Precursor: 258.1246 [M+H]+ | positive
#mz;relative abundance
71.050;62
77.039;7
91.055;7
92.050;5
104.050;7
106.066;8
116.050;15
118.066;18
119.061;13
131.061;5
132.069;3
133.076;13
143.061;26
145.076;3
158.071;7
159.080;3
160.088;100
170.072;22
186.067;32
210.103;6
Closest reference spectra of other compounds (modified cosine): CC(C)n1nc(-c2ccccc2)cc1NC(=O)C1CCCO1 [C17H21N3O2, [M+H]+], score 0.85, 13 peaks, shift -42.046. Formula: C14H15N3O2. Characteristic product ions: 77.039 = phenyl. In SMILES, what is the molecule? O=C(Nc1ccn(-c2ccccc2)n1)C1CCCO1. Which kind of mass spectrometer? Bruker timsTOF Pro 2. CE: 40 eV. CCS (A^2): 159.8.
